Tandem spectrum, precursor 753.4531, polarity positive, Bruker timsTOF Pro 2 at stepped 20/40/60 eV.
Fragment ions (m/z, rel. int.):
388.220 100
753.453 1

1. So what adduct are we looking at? [2M+Na]+
2. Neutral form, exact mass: 365.2315
3. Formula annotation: C19H31N3O4
